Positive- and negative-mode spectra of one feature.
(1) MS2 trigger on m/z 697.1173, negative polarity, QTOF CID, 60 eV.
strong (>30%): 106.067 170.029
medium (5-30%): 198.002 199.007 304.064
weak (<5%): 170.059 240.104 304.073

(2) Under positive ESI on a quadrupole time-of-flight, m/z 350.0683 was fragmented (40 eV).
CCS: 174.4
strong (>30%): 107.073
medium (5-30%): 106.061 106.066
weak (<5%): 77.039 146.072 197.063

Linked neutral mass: 349.0623 from 697.1173 as [2M-H]-; 349.0610 from 350.0683 as [M+H]+
Give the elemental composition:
C16H15NO6S
Major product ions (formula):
from the [M+H]+ precursor, 107.073 C7H9N+, 106.066 C7H8N+, 77.039 C6H5+
Structure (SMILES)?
Cc1ccc(NS(=O)(=O)c2cc3c(c(C(=O)O)c2)OCCO3)cc1
